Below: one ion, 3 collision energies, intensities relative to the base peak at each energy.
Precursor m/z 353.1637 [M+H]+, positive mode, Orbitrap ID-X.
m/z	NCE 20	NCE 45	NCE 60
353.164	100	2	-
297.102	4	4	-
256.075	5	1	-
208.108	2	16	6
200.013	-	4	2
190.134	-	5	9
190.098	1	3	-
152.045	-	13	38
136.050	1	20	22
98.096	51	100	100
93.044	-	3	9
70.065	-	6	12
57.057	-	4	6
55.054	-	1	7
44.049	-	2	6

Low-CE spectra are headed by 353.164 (C16H25N4O3S+); high-CE spectra are headed by 98.096 (C6H12N+).
Q: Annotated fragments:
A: 136.050 C6H6N3O+, 98.096 C6H12N+, 70.065 C4H8N+
Q: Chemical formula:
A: C16H24N4O3S
Q: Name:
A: 6-(AZEPANE-1-SULFONYL)-2-BUTYL-2H,3H-[1,2,4]TRIAZOLO[4,3-A]PYRIDIN-3-ONE
Q: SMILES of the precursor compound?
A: C1CCCN(S(=O)(=O)c2ccc3nn(CCCC)c(=O)n3c2)CC1
